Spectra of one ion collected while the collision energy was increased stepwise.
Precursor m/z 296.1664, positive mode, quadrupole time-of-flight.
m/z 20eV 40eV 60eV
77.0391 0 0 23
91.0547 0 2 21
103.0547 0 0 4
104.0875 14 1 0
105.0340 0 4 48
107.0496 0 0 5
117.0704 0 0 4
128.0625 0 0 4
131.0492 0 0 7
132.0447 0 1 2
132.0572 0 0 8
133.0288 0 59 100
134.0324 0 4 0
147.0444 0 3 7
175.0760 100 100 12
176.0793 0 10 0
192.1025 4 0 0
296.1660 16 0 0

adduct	[M+H]+
fragments	133.0288 C8H5O2+; 105.0340 C7H5O+; 104.0875 C5H11FN+; 91.0547 C7H7+; 77.0391 C6H5+
formula	C16H22FNO3
smiles	CC(CO)(CCF)NC(=O)c1cccc2c1OC(C)(C)C2
